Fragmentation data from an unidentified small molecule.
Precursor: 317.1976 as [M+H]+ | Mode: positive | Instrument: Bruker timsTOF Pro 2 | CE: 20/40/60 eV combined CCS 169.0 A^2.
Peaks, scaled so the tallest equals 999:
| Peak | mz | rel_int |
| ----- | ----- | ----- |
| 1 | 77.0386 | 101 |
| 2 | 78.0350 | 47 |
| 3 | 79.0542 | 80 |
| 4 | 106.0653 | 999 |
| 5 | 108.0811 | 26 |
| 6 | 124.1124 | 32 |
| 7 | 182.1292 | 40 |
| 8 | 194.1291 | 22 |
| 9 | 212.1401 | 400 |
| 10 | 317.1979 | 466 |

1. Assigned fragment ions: 212.1401 C10H18N3O2+, 182.1292 C9H16N3O+, 106.0653 C7H8N+, 78.0350 C5H4N+, 77.0386 C6H5+
2. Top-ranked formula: C17H24N4O2
3. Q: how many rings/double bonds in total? 8
4. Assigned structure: COCCn1cc(C2OCCC2NCc2cnccc2C)cn1
5. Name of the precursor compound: (2R,3S)-2-[1-(2-methoxyethyl)-1H-pyrazol-4-yl]-N-[(4-methylpyridin-3-yl)methyl]oxolan-3-amine
